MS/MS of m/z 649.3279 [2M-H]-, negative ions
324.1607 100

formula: C20H23NO3
instrument: Bruker timsTOF Pro 2
collision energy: 20 eV
ccs: 253.5
